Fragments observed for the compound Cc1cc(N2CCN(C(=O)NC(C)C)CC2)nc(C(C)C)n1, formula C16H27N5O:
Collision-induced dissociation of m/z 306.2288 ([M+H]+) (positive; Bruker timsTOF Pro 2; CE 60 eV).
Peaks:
strong (>30%): 178.1347 221.1770 205.1459 164.1189 162.1035 137.1078 152.1193 150.1031
medium (5-30%): 135.0926 109.0766 121.0765 122.0840 149.0962 192.1501
Ion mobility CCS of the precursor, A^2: 182.7
